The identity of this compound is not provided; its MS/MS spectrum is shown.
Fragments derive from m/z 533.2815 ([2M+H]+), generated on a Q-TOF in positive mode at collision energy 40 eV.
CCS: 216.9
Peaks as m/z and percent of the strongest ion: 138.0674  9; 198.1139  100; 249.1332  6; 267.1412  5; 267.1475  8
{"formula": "C12H18N4O3", "smiles": "O=C(O)C1CCCCN1C(=O)CCCn1cncn1"}
